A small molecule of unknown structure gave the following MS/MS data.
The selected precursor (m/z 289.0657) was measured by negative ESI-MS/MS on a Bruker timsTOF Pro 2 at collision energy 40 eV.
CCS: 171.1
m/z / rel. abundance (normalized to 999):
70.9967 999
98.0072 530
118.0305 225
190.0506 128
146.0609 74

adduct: [M-H]-
formula: C14H14N2O3S
smiles: Cc1ncsc1C(=O)Nc1ccc(CCC(=O)O)cc1
name: 3-[4-(4-methyl-1,3-thiazole-5-amido)phenyl]propanoic acid
